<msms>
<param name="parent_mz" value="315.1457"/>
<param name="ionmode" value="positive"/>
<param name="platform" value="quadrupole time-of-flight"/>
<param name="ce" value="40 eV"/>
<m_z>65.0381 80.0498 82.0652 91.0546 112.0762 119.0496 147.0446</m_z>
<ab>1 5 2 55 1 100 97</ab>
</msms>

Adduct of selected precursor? [M+H]+. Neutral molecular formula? C16H18N4O3. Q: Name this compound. 4-[(3S,4S)-1-(1,3-dihydro-2-benzofuran-5-carbonyl)-4-methoxypyrrolidin-3-yl]-1H-1,2,3-triazole. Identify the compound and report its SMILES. COC1CN(C(=O)c2ccc3c(c2)COC3)CC1c1c[nH]nn1.
